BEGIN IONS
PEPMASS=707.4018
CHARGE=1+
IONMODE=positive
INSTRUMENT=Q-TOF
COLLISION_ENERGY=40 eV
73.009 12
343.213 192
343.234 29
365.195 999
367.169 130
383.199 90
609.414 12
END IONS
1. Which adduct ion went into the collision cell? [2M+Na]+
2. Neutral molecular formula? C19H26N4O2
3. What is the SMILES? c1cc(-n2ncc(C(=O)N3CCOC(C(C)(C)C)CC3)c2C)ccn1
4. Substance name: 7-tert-butyl-4-[5-methyl-1-(pyridin-4-yl)-1H-pyrazole-4-carbonyl]-1,4-oxazepane
